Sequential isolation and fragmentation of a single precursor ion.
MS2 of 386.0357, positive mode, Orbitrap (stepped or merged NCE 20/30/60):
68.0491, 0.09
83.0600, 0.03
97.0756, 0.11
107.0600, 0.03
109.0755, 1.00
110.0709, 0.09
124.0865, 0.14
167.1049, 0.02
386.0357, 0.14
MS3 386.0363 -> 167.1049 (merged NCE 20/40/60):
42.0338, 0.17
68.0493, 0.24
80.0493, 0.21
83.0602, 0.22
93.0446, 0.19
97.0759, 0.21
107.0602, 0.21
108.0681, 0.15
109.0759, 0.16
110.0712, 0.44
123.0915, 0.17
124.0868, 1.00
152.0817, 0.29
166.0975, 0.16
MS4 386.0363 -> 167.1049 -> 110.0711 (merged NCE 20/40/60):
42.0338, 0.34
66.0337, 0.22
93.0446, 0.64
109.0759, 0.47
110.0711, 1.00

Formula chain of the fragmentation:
C14H17IN3O2+ -(C6H4IO)-> C8H13N3O+ -(C3H5O)-> C5H8N3+
{"adduct": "[M+H]+", "formula": "C14H16IN3O2", "smiles": "n1(C)cc(CNC(=O)COc2ccc(I)cc2)c(C)n1", "name": "N-[(1,3-dimethyl-1H-pyrazol-4-yl)methyl]-2-(4-iodophenoxy)acetamide"}
